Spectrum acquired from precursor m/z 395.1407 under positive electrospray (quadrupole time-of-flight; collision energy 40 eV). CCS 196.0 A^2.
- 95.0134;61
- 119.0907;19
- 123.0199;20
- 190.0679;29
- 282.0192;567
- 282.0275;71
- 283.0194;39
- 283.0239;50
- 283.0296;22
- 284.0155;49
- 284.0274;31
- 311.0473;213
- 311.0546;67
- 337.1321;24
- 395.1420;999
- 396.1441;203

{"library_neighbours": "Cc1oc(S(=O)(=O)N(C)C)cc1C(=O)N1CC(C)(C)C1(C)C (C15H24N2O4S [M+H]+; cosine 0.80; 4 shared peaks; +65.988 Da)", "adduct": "[M+Na]+", "neutral_mass": "372.1508", "candidate_formulas": "C20H24N2O3S (+1.9 ppm), C13H18F6N6 (+4.7 ppm), C22H22F2O3 (-6.0 ppm), C14H24ClF3N4O2 (-6.7 ppm); 95 CHNOPSFCl formulas within 10 ppm", "formula": "C20H24N2O3S", "rdbe": "10", "smiles": "CC1(C)CN(C(=O)c2c(NC(=O)c3ccco3)sc3c2CCC3)C1(C)C", "name": "N-[3-(2,2,3,3-tetramethylazetidine-1-carbonyl)-4H,5H,6H-cyclopenta[b]thiophen-2-yl]furan-2-carboxamide"}
